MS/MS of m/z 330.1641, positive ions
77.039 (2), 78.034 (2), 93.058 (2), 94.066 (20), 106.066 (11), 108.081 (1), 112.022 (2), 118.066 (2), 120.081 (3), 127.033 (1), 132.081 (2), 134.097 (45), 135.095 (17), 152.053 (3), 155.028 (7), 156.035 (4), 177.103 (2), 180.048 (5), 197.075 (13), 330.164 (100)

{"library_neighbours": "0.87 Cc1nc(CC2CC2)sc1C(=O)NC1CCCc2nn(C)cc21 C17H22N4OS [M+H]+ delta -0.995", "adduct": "[M+H]+", "candidate_formulas": "C18H23N3OS (+1.9 ppm), C13H18F3N7 (-2.3 ppm), C17H25ClFNO2 (+3.2 ppm); 40 CHNOPSFCl formulas within 10 ppm", "formula": "C18H23N3OS", "fragments": "197.075 C9H13N2OS+; 134.097 C9H12N+; 94.066 C6H8N+", "groups": "amide, pyridine, thiazole", "smiles": "Cc1ccc(C(C)(C)NC(=O)c2sc(CC3CC3)nc2C)cn1", "instrument": "Bruker timsTOF Pro 2", "collision_energy": "20/40/60 eV combined", "ccs": "191.1"}
